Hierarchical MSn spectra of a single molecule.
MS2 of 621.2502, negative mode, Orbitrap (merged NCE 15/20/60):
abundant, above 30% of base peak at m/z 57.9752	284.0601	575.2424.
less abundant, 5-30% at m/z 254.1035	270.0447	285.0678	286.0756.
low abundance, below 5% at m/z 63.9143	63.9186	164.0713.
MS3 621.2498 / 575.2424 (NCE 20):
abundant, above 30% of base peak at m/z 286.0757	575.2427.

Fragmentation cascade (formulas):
C31H37N6O6S-, minus CH2O2 gives C30H35N6O4S-
adduct: [M+HCOO]-
formula: C30H36N6O4S
smiles: CCOC(=O)c1cccc(NC(=O)CCCCCCCSc2nnc(Cc3nn(C)c(=O)c4ccccc34)n2C)c1
name: IL-15-IN-1
